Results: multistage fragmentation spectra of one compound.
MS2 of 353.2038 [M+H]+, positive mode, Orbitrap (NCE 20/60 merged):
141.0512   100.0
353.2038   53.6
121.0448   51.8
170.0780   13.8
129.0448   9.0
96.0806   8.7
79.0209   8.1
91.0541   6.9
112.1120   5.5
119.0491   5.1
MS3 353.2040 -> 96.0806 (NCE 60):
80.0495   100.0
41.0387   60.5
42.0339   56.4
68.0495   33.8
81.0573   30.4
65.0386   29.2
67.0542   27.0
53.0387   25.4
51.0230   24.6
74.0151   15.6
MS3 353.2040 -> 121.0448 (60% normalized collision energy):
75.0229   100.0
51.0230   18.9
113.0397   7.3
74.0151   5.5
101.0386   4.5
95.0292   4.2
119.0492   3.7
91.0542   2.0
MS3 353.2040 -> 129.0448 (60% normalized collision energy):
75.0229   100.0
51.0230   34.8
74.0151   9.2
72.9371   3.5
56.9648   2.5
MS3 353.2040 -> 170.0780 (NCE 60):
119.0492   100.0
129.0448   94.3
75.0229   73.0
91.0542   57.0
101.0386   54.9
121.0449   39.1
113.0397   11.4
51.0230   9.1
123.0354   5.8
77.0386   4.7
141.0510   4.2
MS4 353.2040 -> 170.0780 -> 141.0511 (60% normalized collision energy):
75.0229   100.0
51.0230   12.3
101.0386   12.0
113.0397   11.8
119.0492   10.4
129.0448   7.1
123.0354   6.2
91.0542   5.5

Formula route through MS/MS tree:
C19H27F2N2O2+ -(C13H17F2NO2)-> C6H10N+
C19H27F2N2O2+ -(C11H21FN2O2)-> C8H6F+
C19H27F2N2O2+ -(C10H17NO2)-> C9H10F2N+ -(CH3N)-> C8H7F2+
{"formula": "C19H26F2N2O2", "smiles": "C(CN1CCC2(CC1)CN(CC)C(=O)C(C)O2)c1cc(F)ccc1F"}
